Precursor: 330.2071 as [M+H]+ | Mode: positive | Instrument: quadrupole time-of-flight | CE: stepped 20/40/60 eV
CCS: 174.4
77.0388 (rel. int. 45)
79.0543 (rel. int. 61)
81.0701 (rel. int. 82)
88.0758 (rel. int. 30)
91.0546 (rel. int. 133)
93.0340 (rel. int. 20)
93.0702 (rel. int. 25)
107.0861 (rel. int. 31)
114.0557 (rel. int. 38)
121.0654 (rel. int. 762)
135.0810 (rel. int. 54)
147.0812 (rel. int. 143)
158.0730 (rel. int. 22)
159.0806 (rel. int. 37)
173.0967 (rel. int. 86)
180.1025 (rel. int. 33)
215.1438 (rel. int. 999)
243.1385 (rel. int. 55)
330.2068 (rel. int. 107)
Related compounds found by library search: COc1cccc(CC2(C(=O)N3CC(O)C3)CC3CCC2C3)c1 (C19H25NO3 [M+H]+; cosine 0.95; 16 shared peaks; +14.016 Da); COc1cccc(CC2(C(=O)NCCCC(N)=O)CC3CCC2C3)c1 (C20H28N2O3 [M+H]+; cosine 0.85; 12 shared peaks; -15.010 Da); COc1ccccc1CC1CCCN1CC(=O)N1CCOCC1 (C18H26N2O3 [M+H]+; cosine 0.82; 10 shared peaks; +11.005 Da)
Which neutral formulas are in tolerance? C11H29FN5O3P (+1.9 ppm), C20H27NO3 (+2.2 ppm), C10H25F2N7O3 (+3.4 ppm), C17H31NO3S (-8.0 ppm); 18 CHNOPSFCl formulas within 10 ppm
Composition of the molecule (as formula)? C20H27NO3
Structure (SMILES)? COc1cccc(CC2(C(=O)N3CCOCC3)CC3CCC2C3)c1
